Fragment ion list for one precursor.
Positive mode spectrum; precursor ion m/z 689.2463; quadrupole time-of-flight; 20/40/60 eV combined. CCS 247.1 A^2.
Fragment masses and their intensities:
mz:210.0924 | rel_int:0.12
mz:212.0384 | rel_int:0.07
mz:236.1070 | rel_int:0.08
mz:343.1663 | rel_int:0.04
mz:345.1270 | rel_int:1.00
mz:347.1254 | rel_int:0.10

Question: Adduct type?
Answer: [2M+H]+
Question: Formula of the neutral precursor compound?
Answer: C18H20N2O3S
Question: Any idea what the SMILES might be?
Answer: CN(C)S(=O)(=O)c1cccc(C(=O)N2CCCc3ccccc32)c1
